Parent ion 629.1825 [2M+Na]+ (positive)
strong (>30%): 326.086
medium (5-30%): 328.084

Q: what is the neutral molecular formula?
C13H21NO3S2
Assign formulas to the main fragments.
326.086 C13H21NNaO3S2+
Instrument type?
Bruker timsTOF Pro 2
Which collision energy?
stepped 20/40/60 eV
CCS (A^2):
253.9
